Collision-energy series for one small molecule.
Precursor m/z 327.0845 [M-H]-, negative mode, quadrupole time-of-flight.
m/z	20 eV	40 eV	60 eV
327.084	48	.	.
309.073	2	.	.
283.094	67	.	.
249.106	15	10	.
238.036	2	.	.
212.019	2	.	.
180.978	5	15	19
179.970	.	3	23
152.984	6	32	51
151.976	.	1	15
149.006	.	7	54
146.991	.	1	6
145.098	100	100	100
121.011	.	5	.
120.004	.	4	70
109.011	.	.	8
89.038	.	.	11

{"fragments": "283.094 C13H19N2OS2-; 249.106 C13H17N2OS-; 180.978 C8H5OS2-; 179.970 C8H4OS2-; 152.984 C7H5S2-; 151.976 C7H4S2-; 149.006 C8H5OS-; 145.098 C6H13N2O2-", "formula": "C14H20N2O3S2", "smiles": "CN(C)CCN(CC(=O)O)C(=O)C1SCCc2sccc21"}
